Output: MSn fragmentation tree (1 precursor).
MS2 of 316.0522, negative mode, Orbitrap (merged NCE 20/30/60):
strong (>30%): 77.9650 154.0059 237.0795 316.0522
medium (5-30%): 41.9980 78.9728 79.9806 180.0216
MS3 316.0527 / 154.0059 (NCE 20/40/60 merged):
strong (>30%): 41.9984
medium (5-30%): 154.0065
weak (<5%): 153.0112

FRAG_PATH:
C12H15ClN3O3S-, minus C5H10N2O2S gives C7H5ClNO-
Precursor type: [M-H]-. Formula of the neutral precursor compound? C12H16ClN3O3S. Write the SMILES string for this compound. NS(=O)(=O)N1CCCN(C(=O)c2ccc(Cl)cc2)CC1.
